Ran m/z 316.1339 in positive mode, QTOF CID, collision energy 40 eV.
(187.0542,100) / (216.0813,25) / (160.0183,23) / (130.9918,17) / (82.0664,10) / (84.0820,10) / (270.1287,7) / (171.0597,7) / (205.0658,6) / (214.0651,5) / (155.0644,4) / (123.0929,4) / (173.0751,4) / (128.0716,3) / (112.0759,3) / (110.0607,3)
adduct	[M+H]+
candidate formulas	C13H21N3O4S (+4.3 ppm), C11H23F2N3OS2 (+5.0 ppm), C15H19F2NO4 (-5.0 ppm), C9H23FN5O2PS (-8.8 ppm), C15H22ClNO4 (+9.2 ppm); 45 CHNOPSFCl formulas within 10 ppm
formula	C13H21N3O4S
smiles	CC(C)Cn1cnc(S(=O)(=O)N2CCC(C(=O)O)CC2)c1
